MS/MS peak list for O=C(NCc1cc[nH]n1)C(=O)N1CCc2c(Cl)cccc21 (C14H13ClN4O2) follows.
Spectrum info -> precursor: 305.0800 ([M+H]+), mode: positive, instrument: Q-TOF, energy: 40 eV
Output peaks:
mz	I	assignment
81.0449	100	C4H5N2+
117.0578	3	C8H7N+
118.0651	4	C8H8N+
119.0733	6	C8H9N+
145.0527	6
154.0423	19	C8H9ClN+
162.0109	15	C9H5ClN+
180.0217	8	C9H7ClNO+
224.0824	2
Ion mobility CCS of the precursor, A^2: 173.8
